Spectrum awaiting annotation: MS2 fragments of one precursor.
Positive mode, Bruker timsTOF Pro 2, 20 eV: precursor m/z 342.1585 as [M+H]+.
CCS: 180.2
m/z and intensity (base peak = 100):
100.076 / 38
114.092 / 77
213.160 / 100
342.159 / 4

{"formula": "C16H24ClN3O3", "smiles": "CCC(C)(COc1ncccc1Cl)NC(=O)C1COCCN1C"}
